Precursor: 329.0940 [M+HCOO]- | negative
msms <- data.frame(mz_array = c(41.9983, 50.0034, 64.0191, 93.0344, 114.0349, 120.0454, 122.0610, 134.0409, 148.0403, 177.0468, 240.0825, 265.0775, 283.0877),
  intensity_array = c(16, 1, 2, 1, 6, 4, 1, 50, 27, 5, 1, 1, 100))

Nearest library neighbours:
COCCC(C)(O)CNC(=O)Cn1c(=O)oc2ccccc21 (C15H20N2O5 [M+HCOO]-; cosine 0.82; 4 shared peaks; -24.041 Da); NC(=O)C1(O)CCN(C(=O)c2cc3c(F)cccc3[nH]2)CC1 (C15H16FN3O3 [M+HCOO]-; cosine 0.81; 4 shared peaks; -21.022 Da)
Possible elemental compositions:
C16H13FN2O2 (-1.1 ppm), C10H19Cl2FN4 (-4.5 ppm), C11H22ClO4P (+4.8 ppm); 18 CHNOPSFCl formulas within 5 ppm
Give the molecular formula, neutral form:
C16H13FN2O2
Assign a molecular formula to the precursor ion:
C17H14FN2O4-
What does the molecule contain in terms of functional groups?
amide, phenol, benzene ring, indole, aryl fluoride
Structure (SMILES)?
O=C(NCc1cccc(O)c1)c1cc2cc(F)ccc2[nH]1
MS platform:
Orbitrap ID-X, MSn scans merged into one pseudo-MS2
Energy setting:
NCE 15/20/40/60 merged
